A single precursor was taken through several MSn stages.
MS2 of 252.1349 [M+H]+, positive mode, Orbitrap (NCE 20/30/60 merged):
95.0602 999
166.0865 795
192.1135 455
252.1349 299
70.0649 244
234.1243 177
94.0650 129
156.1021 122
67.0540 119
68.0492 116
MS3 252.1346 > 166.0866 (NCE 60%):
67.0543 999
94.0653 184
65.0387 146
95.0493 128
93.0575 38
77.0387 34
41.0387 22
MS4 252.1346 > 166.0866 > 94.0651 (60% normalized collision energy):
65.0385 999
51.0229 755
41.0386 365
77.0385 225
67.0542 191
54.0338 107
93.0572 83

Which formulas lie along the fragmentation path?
C12H18N3O3+ -(C3H6N2O)-> C9H12NO2+ -(C3H4O2)-> C6H8N+
FORMULA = C12H17N3O3
SMILES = CC(C(=O)N1CCCC1CC(=O)O)n1cccn1
